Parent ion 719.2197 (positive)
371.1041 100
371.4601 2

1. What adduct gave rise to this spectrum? [2M+Na]+
2. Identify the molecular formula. C17H20N2O4S
3. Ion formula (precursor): C34H40N4NaO8S2+
4. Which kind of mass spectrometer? Bruker timsTOF Pro 2
5. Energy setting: 40 eV
6. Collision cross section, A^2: 252.9
